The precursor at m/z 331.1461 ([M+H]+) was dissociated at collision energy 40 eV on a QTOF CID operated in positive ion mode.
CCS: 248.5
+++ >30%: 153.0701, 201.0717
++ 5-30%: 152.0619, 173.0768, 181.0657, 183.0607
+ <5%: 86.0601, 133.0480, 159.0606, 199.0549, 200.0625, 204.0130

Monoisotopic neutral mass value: 330.1380
Any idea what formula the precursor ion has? C18H20FN2O3+
Label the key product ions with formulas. 201.0717 C13H10FO+; 183.0607 C13H8F+; 173.0768 C12H10F+; 153.0701 C12H9+; 152.0619 C12H8+
Give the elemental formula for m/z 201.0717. C13H10FO+
Name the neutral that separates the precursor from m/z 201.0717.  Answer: C5H10N2O2
Which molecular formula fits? C18H19FN2O3
IHD? 10
What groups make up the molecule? amide, benzene ring, aryl fluoride
Connectivity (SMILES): CC(NC(C)=O)C(=O)NCc1ccccc1Oc1ccccc1F
